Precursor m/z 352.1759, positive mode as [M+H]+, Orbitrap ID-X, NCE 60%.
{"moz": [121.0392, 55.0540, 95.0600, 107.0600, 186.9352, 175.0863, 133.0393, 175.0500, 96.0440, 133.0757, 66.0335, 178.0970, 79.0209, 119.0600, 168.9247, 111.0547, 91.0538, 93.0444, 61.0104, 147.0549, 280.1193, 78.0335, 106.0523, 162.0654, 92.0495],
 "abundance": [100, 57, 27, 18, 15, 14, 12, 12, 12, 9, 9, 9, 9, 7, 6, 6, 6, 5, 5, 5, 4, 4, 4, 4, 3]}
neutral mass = 351.1695
precursor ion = C19H22N5O2+
fragments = 175.0863 C10H11N2O+; 121.0392 C6H5N2O+; 107.0600 C6H7N2+; 95.0600 C5H7N2+; 55.0540 C4H7+
formula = C19H21N5O2
rdbe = 12
groups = amide; aniline nitrogen; pyridine; furan; pyrazole
smiles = c1cc(C)oc1-c1[nH]nc(NC(=O)c2ccc(NCC3CC3)nc2)c1C
